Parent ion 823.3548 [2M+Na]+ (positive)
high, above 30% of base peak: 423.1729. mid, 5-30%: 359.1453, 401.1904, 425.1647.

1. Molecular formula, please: C22H28N2O3S
2. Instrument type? Bruker timsTOF Pro 2
3. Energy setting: 60 eV
4. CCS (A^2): 290.1
